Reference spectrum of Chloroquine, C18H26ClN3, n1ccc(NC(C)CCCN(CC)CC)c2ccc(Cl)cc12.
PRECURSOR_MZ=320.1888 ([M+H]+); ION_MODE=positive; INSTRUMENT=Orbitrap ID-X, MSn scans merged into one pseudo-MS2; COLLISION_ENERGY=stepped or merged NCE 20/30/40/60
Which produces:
#m/z, intensità [%]
69.0698, 4
86.0963, 14
129.0572, 7
142.1589, 41
156.0681, 11
164.0260, 5
178.0293, 4
179.0370, 20
191.0370, 31
205.0527, 8
247.0994, 100
320.1886, 17
